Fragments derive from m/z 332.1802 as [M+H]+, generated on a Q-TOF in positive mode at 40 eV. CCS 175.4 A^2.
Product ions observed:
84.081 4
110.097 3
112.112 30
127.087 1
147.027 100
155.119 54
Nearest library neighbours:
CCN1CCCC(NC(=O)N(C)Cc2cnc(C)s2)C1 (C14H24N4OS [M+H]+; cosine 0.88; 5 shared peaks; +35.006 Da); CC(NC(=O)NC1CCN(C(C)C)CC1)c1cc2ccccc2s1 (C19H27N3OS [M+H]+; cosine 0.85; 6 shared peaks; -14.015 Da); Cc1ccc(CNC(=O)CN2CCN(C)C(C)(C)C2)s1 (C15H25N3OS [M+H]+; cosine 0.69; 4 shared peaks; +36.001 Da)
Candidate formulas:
C9H26ClN7O4 (-1.7 ppm), C18H25N3OS (+3.3 ppm), C15H23F2N3O3 (+6.6 ppm); 34 CHNOPSFCl formulas within 10 ppm
From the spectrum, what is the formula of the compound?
C18H25N3OS
Annotated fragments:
155.119 C8H15N2O+; 147.027 C9H7S+; 112.112 C7H14N+; 84.081 C5H10N+
Any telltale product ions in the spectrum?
84.081 = tetrahydropyridinium (piperidine type)
Identify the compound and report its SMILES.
CCN1CCC(NC(=O)N(C)Cc2csc3ccccc23)CC1
